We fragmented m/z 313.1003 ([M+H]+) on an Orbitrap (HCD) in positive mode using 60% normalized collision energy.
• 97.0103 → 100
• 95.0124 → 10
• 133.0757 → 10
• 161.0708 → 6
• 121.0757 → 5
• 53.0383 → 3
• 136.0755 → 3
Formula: C17H16N2O2S
Name: N-{2-methyl-4-[(2-thienylmethyl)amino]phenyl}-2-furamide
Smiles: Cc1cc(NCc2cccs2)ccc1NC(=O)c1ccco1
